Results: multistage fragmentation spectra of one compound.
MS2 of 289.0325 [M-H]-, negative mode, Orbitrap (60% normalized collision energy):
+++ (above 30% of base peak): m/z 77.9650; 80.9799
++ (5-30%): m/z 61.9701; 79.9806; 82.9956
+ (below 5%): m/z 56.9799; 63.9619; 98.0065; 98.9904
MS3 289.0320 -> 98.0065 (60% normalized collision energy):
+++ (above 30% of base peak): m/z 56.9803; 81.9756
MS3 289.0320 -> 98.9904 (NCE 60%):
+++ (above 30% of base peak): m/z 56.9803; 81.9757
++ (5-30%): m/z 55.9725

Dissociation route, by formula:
C10H13N2O4S2- -(C6H9NO4S)-> C4H4NS-
Formula: C10H14N2O4S2
Smiles: CC1(NC(=O)c2csc(S(N)(=O)=O)c2)CCOC1
